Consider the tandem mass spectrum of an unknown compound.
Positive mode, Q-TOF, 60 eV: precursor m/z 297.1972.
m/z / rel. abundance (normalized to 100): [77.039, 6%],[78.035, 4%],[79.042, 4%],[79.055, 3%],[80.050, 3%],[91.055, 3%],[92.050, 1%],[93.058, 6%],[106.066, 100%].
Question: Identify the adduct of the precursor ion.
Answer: [M+H]+
Question: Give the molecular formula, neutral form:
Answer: C19H24N2O
Question: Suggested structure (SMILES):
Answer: CC(C)(CNC(=O)CCc1ccncc1)Cc1ccccc1
